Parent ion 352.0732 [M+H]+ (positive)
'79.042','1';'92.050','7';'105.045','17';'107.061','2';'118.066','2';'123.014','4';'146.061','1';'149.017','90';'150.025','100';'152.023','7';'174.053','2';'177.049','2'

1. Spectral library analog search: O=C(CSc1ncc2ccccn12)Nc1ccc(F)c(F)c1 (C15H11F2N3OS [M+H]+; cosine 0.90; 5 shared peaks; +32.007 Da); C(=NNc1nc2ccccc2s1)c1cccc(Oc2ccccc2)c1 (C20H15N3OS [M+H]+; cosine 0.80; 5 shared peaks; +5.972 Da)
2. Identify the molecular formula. C16H12F3N3OS
3. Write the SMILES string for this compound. CC(Sc1ncc2ccccn12)C(=O)Nc1ccc(F)c(F)c1F
4. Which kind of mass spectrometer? Bruker timsTOF Pro 2
5. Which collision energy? 40 eV
6. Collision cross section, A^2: 176.8
